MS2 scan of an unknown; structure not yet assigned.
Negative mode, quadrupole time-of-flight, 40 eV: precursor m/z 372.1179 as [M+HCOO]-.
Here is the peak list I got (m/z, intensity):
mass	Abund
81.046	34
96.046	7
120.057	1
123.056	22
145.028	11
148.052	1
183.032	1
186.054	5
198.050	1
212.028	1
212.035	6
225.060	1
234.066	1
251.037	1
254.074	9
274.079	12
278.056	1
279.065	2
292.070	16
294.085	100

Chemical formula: C15H16F3N3O2. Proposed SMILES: COCC(NC(=O)c1cnn(C)c1)c1cccc(C(F)(F)F)c1.
